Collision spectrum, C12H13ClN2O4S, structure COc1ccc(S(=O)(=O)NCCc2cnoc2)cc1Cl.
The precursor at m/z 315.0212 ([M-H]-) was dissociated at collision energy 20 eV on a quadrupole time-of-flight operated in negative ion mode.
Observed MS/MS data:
(315.021 11) C12H12ClN2O4S-
(287.026 16) C11H12ClN2O3S-
(219.984 100) C7H7ClNO3S-
(204.960 3)
